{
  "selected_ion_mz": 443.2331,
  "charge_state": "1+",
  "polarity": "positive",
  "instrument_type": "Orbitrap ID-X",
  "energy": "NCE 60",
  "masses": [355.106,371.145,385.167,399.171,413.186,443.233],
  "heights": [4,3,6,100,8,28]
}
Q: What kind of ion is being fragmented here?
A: [M]+
Q: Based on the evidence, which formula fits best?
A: C28H31N2O3+
Q: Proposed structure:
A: CCN(CC)c1ccc2c(-c3ccccc3C(=O)O)c3ccc(=[N+](CC)CC)cc-3oc2c1
Q: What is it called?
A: Rhodamine B cation
